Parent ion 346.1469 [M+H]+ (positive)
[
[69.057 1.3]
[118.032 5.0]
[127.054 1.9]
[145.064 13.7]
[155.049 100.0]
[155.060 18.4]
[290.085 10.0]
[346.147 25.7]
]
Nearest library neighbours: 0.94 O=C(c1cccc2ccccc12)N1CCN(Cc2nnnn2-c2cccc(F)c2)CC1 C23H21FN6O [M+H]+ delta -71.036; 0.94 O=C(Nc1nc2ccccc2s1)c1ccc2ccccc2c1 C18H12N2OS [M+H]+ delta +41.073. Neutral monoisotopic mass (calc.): 345.1399. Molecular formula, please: C19H23NO3S. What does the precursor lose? C4H8 (butene) to 290.085. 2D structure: CC(C)(C)S(=O)(=O)C1CCN(C(=O)c2ccc3ccccc3c2)C1. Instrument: Orbitrap ID-X. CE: stepped or merged NCE 20/30/60.
